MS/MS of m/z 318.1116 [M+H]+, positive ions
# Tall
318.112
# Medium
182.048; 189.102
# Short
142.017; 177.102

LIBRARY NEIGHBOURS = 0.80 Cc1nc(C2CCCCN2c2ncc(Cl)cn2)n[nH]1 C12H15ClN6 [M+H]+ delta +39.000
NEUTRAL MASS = 317.1043
CANDIDATE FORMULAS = C15H16ClN5O (0.0 ppm), C18H17F2NS (-2.1 ppm), C12H25ClFNOS2 (-2.2 ppm), C10H16ClF4N5 (+4.1 ppm), C12H22ClF2NO2S (+4.9 ppm); 28 CHNOPSFCl formulas within 5 ppm
FORMULA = C15H16ClN5O
RDBE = 10
SMILES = O=c1ccc(C2CC2)nn1CC1CN(c2ncc(Cl)cn2)C1
INSTRUMENT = Orbitrap ID-X
COLLISION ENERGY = 20% (normalized)
